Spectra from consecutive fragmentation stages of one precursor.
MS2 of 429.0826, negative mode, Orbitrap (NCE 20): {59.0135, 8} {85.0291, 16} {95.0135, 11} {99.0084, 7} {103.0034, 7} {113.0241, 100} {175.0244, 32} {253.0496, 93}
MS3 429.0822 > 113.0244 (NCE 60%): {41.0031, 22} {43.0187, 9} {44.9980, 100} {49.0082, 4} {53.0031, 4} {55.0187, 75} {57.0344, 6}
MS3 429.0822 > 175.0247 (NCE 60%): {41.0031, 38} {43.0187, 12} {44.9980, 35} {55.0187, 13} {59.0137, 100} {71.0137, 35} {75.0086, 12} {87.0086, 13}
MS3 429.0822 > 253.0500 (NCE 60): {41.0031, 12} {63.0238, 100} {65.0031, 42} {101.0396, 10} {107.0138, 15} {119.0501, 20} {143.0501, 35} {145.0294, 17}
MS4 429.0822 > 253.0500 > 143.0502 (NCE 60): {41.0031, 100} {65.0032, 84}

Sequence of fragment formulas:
C21H17O10- -(C16H12O7)-> C5H5O3-
C21H17O10- -(C15H10O4)-> C6H7O6-
C21H17O10- -(C6H8O6)-> C15H9O4-
What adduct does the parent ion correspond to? [M-H]-. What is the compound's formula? C21H18O10. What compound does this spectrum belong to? Chrysin 7-glucuronide. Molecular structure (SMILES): O=C(O)C1OC(Oc2cc(O)c3c(=O)cc(-c4ccccc4)oc3c2)C(O)C(O)C1O. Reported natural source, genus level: Scutellaria.
